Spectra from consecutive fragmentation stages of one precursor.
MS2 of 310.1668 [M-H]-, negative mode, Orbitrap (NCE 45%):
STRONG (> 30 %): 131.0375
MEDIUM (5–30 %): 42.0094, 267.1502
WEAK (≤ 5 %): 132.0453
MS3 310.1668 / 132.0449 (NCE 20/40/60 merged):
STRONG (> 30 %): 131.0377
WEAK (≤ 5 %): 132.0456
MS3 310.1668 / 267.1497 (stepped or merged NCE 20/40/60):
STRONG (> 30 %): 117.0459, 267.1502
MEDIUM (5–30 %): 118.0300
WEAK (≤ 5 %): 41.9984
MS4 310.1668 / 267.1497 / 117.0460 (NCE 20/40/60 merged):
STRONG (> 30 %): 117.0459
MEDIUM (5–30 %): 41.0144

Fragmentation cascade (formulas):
C17H20N5O-, minus C9H14N4 gives C8H6NO-
What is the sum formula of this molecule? C17H21N5O
Resolved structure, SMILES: O=C(Nc1ccccc1-c1nn[nH]n1)C1CCC(C2CC2)CC1
